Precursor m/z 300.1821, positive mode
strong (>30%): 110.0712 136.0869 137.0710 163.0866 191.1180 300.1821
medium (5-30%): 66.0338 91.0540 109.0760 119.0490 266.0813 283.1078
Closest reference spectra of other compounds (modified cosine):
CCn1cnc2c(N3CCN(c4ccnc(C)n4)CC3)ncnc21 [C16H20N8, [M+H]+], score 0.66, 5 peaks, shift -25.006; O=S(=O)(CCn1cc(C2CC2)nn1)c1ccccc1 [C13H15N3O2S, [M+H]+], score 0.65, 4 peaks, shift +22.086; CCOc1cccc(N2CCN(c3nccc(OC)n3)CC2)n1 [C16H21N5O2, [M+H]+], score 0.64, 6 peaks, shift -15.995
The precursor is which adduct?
[M+H]+
Determine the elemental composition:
C16H21N5O
Label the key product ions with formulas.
191.1180 C11H15N2O+, 163.0866 C9H11N2O+, 137.0710 C7H9N2O+, 136.0869 C7H10N3+, 110.0712 C5H8N3+, 109.0760 C6H9N2+, 66.0338 C4H4N+
What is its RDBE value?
9
Identify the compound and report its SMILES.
CCOc1cccnc1N1CCN(c2cc(C)ncn2)CC1
MS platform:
Orbitrap ID-X, MSn scans merged into one pseudo-MS2
Collision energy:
NCE 20/40/45/60 merged
